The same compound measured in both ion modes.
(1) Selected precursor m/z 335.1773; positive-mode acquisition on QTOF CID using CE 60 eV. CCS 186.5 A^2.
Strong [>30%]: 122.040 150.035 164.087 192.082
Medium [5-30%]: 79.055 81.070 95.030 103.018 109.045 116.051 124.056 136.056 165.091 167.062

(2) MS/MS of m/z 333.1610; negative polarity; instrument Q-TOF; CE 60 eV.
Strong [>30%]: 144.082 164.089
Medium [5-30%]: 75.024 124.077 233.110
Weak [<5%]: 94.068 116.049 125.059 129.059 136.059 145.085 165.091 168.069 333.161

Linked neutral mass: 334.1700 from 335.1773 as [M+H]+; 334.1683 from 333.1610 as [M-H]-
formula	C18H23FN2O3
fragments	from the [M-H]- precursor, 233.110 C13H14FN2O-, 164.089 C10H11FN-, 144.082 C10H10N-, 124.077 C7H10NO-, 75.024 C6H3-
smiles	O=C(NC1CCC(C(=O)O)CC1)c1ccc(N2CCCC2)c(F)c1
name	4-[3-fluoro-4-(pyrrolidin-1-yl)benzamido]cyclohexane-1-carboxylic acid
